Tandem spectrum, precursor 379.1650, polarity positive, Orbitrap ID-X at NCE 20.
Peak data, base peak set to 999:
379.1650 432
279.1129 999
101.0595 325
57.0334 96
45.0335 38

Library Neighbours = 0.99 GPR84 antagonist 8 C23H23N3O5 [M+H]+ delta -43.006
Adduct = [M+H]+
Formula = C22H22N2O4
Fragments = 279.1129 C17H15N2O2+; 101.0595 C5H9O2+; 57.0334 C3H5O+; 45.0335 C2H5O+
Smiles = O(CC1COCCO1)c1cc2n(c(=O)n1)CCc1cc(C#CC3CC3)ccc1-2
